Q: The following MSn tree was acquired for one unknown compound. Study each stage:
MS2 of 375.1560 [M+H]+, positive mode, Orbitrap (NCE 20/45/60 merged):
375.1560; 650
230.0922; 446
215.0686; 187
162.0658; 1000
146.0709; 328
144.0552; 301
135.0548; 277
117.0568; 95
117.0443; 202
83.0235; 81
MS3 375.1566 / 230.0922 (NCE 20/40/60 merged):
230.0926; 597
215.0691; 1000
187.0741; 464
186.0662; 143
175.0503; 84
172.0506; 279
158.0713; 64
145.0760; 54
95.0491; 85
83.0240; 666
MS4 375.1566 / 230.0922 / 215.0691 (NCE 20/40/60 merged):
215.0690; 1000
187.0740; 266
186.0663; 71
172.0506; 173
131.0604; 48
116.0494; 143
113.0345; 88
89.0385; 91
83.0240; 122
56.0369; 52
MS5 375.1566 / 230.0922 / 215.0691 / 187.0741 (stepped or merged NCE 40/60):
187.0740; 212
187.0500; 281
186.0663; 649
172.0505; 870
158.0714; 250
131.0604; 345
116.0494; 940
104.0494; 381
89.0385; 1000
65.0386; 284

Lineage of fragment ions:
C20H19N6O2+, minus C8H7N3 gives C12H12N3O2+, minus CH3 gives C11H9N3O2+, minus CO gives C10H9N3O+
Top-ranked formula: C20H18N6O2. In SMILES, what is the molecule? n1cccn1-c1cccc(C(=O)Nc2cc(-c3cccc(OC)c3)nn2C)n1.
